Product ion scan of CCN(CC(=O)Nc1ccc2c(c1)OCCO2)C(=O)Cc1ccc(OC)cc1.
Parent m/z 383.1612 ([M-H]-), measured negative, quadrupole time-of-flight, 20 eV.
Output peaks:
Product m/z	118.0669	218.0929	232.0957	235.1090	236.1043	337.1663	338.1483	383.1638
Abund	4	100	5	65	2	77	2	2
ion	C8H8N-	C13H14O3-	C13H14NO3-	C12H15N2O3-	-	-	-	-
